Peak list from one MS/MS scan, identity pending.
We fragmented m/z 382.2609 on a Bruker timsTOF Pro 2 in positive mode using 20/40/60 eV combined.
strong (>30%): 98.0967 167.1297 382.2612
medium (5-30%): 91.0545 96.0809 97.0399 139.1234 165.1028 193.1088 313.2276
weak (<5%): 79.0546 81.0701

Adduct [M+H]+ -> M = 382.2609 - 1.0073 = 381.2536 Da
10 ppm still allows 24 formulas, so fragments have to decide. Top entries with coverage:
C19H32FN5O2 -1.0 ppm, 100%
C22H31N5O +2.0 ppm, 100%
C17H31F4N5 +5.4 ppm, 75%
C19H35N5OS -6.8 ppm, 94%
Result: C22H31N5O (+2.0 ppm, RDBE 10). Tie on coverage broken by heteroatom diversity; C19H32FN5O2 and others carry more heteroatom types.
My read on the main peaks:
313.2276 C20H29N2O+, loss of C2H3N3
193.1088 C9H13N4O+, loss of C13H19N
167.1297 C8H15N4+, loss of C14H17NO
165.1028 C9H13N2O+, loss of C13H19N3
139.1234 C8H15N2+, loss of C14H17N3O
98.0967 C6H12N+, loss of C16H20N4O
97.0399 C4H5N2O+, loss of C18H27N3
96.0809 C6H10N+, loss of C16H22N4O
91.0545 C7H7+, loss of C15H25N5O; benzyl/tropylium
Explained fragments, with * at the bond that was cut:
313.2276 *CC1CCN(C(=O)NCC2(Cc3ccccc3)CCCC2)CC1
193.1088 *C(=O)N1CCC(Cn2ccnn2)CC1
167.1297 *N1CCC(Cn2ccnn2)CC1
91.0545 *Cc1ccccc1
Spectrum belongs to N-[(1-benzylcyclopentyl)methyl]-4-[(1H-1,2,3-triazol-1-yl)methyl]piperidine-1-carboxamide (C22H31N5O); structure given as O=C(NCC1(Cc2ccccc2)CCCC1)N1CCC(Cn2ccnn2)CC1.
